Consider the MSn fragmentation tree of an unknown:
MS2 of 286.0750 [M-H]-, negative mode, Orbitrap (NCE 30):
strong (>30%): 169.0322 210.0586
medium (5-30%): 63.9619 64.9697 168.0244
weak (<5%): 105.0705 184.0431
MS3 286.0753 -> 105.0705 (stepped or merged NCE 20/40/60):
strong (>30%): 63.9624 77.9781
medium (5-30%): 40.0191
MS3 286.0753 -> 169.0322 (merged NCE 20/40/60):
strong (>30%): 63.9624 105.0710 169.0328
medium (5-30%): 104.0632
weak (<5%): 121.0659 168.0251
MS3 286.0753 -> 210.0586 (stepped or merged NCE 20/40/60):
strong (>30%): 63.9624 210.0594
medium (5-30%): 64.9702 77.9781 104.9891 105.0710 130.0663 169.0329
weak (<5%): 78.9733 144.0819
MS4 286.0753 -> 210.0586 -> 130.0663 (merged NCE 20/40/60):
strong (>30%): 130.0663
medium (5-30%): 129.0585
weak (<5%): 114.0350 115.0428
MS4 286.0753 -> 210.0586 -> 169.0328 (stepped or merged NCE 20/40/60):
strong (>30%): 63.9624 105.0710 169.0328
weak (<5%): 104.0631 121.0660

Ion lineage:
C12H16NO5S- -(C4H7NO5S)-> C8H9-
C12H16NO5S- -(C4H7NO3)-> C8H9O2S-
C12H16NO5S- -(C2H4O3)-> C10H12NO2S- -(C2H3N)-> C8H9O2S-
- Identify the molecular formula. C12H17NO5S
- Inferred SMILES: COCC(NS(=O)(=O)c1ccc(C)cc1C)C(=O)O
